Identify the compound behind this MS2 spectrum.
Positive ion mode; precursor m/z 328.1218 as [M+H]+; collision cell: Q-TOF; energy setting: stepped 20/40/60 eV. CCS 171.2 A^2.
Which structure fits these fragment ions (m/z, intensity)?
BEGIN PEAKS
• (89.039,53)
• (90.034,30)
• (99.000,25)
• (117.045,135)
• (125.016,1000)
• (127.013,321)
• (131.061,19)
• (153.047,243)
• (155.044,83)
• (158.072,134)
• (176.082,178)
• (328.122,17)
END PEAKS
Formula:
C18H18ClN3O
Can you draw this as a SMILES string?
Cc1nc(C(=O)N(C)C(C)Cc2ccc(Cl)cc2)ccc1C#N
Compound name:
N-[1-(4-chlorophenyl)propan-2-yl]-5-cyano-N,6-dimethylpyridine-2-carboxamide
